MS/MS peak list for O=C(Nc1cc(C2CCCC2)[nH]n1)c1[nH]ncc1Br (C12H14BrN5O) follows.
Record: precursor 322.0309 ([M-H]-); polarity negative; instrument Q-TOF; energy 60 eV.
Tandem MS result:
[65.0143 | 34 [C3HN2-]; 78.9193 | 921 [Br-]; 117.9299 | 370; 121.0289 | 183 [C5H3N3O-]; 134.0361 | 78 [C6H4N3O-]; 144.9405 | 476 [C3H2BrN2-]; 147.0423 | 88 [C7H5N3O-]; 176.0821 | 1000 [C9H10N3O-]]
CCS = 169.9
